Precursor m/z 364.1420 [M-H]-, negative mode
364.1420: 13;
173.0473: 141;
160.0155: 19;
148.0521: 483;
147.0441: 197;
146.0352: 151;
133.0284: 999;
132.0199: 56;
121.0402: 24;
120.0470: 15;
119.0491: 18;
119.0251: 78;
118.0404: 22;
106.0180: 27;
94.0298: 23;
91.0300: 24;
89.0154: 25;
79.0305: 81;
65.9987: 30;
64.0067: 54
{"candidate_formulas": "C19H19N5O3 (+1.3 ppm), C15H28Cl2F3NO (-2.0 ppm), C9H22F3N7O3S (+9.8 ppm); 73 CHNOPSFCl formulas within 10 ppm", "formula": "C19H19N5O3", "precursor_ion": "C19H18N5O3-", "fragments": "173.0473 C8H5N4O-, 148.0521 C7H6N3O-, 146.0352 C7H4N3O-", "smiles": "N(Cc1cccc(N2CCCC2=O)c1)C(=O)c1cnc2c(cnn2C)c1O", "instrument": "Bruker timsTOF Pro 2", "collision_energy": "60 eV", "ccs": "189.2"}
